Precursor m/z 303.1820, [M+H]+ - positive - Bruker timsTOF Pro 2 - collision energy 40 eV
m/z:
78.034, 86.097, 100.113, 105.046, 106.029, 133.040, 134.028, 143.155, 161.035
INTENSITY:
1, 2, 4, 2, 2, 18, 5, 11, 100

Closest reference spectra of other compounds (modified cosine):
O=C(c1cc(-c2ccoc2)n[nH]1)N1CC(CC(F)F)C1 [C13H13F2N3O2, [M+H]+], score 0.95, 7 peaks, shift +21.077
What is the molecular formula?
C16H22N4O2
Give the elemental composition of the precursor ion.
C16H23N4O2+
Q: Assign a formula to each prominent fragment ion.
161.035 C8H5N2O2+; 143.155 C8H19N2+; 133.040 C7H5N2O+; 100.113 C6H14N+
Groups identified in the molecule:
amide; tertiary amine; furan; pyrazole
Library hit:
2-ethyl-1-[3-(furan-3-yl)-1H-pyrazole-5-carbonyl]-4-methyl-1,4-diazepane
Propose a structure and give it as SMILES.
CCC1CN(C)CCCN1C(=O)c1cc(-c2ccoc2)n[nH]1
